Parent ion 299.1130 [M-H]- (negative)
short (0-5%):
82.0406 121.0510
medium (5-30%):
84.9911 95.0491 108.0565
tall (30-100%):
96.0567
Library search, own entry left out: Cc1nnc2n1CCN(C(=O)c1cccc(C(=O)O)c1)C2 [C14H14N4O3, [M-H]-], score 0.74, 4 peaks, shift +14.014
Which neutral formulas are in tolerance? C13H15F3N4O (+1.6 ppm), C15H24O2S2 (-5.0 ppm), C16H14F2N4 (+5.4 ppm), C15H16N4O3 (-6.5 ppm), C8H18F2N6O2S (+7.6 ppm); 38 CHNOPSFCl formulas within 10 ppm
Elemental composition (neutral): C13H15F3N4O
Functional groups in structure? secondary amine, benzene ring, trifluoromethyl
Which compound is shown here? [2-(5-methyl-1H-1,2,4-triazol-3-yl)ethyl]({[3-(trifluoromethoxy)phenyl]methyl})amine
Structure, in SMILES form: Cc1nc(CCNCc2cccc(OC(F)(F)F)c2)n[nH]1
Instrument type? Bruker timsTOF Pro 2
CE: 60 eV
CCS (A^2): 169.4
